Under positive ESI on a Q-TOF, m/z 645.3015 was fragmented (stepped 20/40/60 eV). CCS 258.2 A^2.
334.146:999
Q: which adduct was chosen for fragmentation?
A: [2M+Na]+
Q: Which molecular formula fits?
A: C16H25NO3S
Q: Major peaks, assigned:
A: 334.146 C16H25NNaO3S+
